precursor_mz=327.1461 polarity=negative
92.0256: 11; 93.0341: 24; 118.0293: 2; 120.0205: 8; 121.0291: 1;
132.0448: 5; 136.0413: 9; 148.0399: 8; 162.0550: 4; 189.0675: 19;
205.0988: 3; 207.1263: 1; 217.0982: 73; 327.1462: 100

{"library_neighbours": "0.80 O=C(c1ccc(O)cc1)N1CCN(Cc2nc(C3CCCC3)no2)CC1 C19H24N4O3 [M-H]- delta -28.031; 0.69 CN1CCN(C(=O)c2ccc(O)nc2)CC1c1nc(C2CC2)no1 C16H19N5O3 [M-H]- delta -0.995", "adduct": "[M-H]-", "formula": "C17H20N4O3", "fragments": "217.0982 C12H13N2O2-, 189.0675 C10H9N2O2-, 136.0413 C7H6NO2-, 93.0341 C6H5O-, 92.0256 C4H2N3-", "name": "4-{4-[(3-cyclopropyl-1,2,4-oxadiazol-5-yl)methyl]piperazine-1-carbonyl}phenol", "smiles": "O=C(c1ccc(O)cc1)N1CCN(Cc2nc(C3CC3)no2)CC1", "instrument": "Bruker timsTOF Pro 2", "collision_energy": "20/40/60 eV combined", "ccs": "206.3"}
